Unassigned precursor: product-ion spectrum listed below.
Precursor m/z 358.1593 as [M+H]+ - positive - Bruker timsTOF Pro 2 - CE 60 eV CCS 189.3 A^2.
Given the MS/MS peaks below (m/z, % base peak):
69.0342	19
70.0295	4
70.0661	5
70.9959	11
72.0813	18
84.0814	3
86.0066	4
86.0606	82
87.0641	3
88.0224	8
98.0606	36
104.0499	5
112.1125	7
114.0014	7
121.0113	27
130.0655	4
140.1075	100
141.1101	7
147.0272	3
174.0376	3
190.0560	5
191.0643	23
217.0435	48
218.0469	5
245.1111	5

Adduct [M+H]+ -> M = 358.1593 - 1.0073 = 357.1520 Da
The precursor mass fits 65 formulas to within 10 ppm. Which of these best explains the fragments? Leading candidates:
C16H24FN3O3S -0.6 ppm, 86%
C19H23N3O2S +2.6 ppm, 97%
C11H19N9O5 +3.1 ppm, 84%
C9H21F2N9O2S +3.7 ppm, 89%
Chosen: C19H23N3O2S. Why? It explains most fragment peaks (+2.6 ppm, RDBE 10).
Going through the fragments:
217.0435 C11H9N2OS+, loss of C8H15NO
191.0643 C10H11N2S+, loss of C9H13NO2
140.1075 C8H14NO+, loss of C11H10N2OS
98.0606 C5H8NO+, loss of C14H16N2OS
86.0606 C4H8NO+, loss of C15H16N2OS
These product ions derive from Cc1nc(-c2ccccc2)sc1NC(=O)C(C(C)C)N1CCCC1=O, molecular formula C19H23N3O2S.
